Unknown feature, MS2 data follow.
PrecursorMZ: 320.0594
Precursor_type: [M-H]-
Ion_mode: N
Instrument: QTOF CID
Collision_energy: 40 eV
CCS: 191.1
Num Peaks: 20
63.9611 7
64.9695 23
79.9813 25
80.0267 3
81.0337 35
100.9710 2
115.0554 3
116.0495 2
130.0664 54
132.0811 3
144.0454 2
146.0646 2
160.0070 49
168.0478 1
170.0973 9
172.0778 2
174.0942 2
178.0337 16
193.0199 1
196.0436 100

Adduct [M-H]- -> M = 320.0594 + 1.0073 = 321.0667 Da
Mass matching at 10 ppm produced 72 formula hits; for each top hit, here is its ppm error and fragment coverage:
C13H17F2NO2S2 -0.6 ppm, 100%
C15H15NO5S -1.3 ppm, 100%
C9H16N5O4PS +1.9 ppm, 100%
C7H17ClFN5O4S -2.2 ppm, 100%
C12H16FNO6S -4.9 ppm, 100%
Candidate C15H15NO5S preferred (-1.3 ppm, RDBE 9); candidates such as C13H17F2NO2S2 achieve the same coverage only with more heteroatom kinds.
Reading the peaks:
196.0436 C9H10NO2S-, loss of C6H4O3
160.0070 C5H6NO3S-, loss of C10H8O2
130.0664 C9H8N-, loss of C6H6O5S
81.0337 C5H5O-, loss of C10H9NO4S
79.9813 H2NO2S-, loss of C15H12O3
Interpreted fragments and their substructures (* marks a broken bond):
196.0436 *S(=O)(=O)NC1CCc2ccccc21
160.0070 *NS(=O)(=O)c1cc(*)oc1C
130.0664 *NC1CCc2ccccc21
81.0337 *c1cc(*)c(C)o1
Final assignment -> 4-[(2,3-dihydro-1H-inden-1-yl)sulfamoyl]-5-methylfuran-2-carboxylic acid, C15H15NO5S, Cc1oc(C(=O)O)cc1S(=O)(=O)NC1CCc2ccccc21
